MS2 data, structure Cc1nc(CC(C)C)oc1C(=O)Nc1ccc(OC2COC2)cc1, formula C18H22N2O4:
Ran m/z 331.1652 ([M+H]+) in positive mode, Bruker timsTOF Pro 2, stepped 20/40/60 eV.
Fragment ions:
97.053  9;
98.060  4;
110.097  5;
138.092  9;
140.108  15;
166.087  5;
287.139  2;
301.156  17;
331.167  100
